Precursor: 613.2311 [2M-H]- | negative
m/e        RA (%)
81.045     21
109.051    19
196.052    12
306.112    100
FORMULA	C14H18ClN5O
FRAGMENTS	306.112 C14H17ClN5O-, 109.051 C4H5N4-
SMILES	CC(Cc1ccccc1Cl)C(=O)NC(C)(C)c1nn[nH]n1
NAME	3-(2-chlorophenyl)-2-methyl-N-[2-(1H-1,2,3,4-tetrazol-5-yl)propan-2-yl]propanamide
INSTRUMENT	Bruker timsTOF Pro 2
COLLISION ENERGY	60 eV
CCS	251.0
